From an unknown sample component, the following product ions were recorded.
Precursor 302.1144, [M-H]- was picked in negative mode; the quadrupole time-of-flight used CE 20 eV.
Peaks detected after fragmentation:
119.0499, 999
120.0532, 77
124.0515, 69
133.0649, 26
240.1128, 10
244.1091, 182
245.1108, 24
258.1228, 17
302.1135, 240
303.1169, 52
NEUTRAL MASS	303.1219
PRECURSOR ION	C15H16N3O4-
FRAGMENTS	244.1091 C13H14N3O2-; 124.0515 C5H6N3O-; 119.0499 C8H7O-
FORMULA	C15H17N3O4
RDBE	9
GROUPS	carboxylic acid; amide; benzene ring; imidazole
NAME	2-(4-{1-[(1-methyl-1H-imidazol-4-yl)formamido]ethyl}phenoxy)acetic acid
SMILES	CC(NC(=O)c1cn(C)cn1)c1ccc(OCC(=O)O)cc1
